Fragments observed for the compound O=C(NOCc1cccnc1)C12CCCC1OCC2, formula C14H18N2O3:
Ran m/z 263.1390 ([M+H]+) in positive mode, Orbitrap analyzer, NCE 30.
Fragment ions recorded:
<83.085, 2> C6H11+,
<92.049, 15> C6H6N+,
<93.057, 100> C6H7N+,
<107.060, 4> C6H7N2+,
<108.044, 5> C6H6NO+,
<110.060, 7> C6H8NO+,
<111.080, 5> C7H11O+,
<139.075, 3> C8H11O2+,
<263.139, 9> C14H19N2O3+
